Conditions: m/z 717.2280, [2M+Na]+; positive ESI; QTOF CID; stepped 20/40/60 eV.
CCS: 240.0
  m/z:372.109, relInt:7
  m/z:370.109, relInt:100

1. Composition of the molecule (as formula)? C18H21NO4S
